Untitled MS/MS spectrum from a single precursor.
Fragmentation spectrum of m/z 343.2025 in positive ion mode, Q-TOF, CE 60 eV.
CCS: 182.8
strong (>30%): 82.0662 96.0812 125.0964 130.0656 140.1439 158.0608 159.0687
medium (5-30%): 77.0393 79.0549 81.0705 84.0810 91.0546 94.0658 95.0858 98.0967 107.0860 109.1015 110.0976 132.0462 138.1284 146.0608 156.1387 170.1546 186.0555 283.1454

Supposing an [M+H]+ ion, M works out to 343.2025 - 1.0073 = 342.1952 Da.
10 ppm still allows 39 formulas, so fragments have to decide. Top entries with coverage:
C13H26N8OS +0.6 ppm, 86%
C20H26N2O3 +2.6 ppm, 97%
C14H27N6O2P +5.6 ppm, 84%
C13H23FN8O2 +7.1 ppm, 84%
C15H24F2N6O -8.0 ppm, 79%
The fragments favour C20H26N2O3 (+2.6 ppm; RDBE 9).
Proposed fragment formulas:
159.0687 C10H9NO+, loss of C10H18NO2
158.0608 C10H8NO+, loss of C10H19NO2
146.0608 C9H8NO+, loss of C11H19NO2
140.1439 C9H18N+, loss of C11H9NO3
130.0656 C9H8N+, loss of C11H19NO3
125.0964 C8H13O+, loss of C12H14N2O2
96.0812 C6H10N+, loss of C14H17NO3
82.0662 C5H8N+, loss of C15H19NO3
79.0549 C6H7+, loss of C14H20N2O3
Here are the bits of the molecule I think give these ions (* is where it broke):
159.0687 *Cn1ccc(=O)c2ccccc21
158.0608 *Cn1ccc(=O)c2ccccc21
146.0608 *n1ccc(=O)c2ccccc21
140.1439 *CC1(C(C)C)CCCN(*)C1
Structure: CC(C)C1(CO)CCCN(C(=O)Cn2ccc(=O)c3ccccc32)C1 (C20H26N2O3).
